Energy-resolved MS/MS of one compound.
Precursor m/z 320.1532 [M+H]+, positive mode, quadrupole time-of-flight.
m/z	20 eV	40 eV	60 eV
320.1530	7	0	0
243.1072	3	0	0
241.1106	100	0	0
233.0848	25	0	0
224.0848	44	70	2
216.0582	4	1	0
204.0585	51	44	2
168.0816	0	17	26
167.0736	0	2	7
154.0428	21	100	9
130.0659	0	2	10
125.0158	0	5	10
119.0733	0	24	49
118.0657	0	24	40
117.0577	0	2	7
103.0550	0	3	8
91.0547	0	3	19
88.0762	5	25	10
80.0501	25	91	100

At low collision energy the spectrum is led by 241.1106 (C12H18ClN2O+); at high energy, 80.0501 (C5H6N+) takes over.
Q: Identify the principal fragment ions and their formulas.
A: 241.1106 C12H18ClN2O+; 233.0848 C13H14ClN2+; 224.0848 C12H15ClNO+; 204.0585 C12H11ClN+; 168.0816 C12H10N+; 154.0428 C8H9ClN+; 125.0158 C7H6Cl+; 119.0733 C8H9N+
Q: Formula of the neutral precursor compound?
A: C17H22ClN3O
Q: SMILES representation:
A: Clc1ccccc1C(CNCc1cc[nH]c1)N1CCOCC1
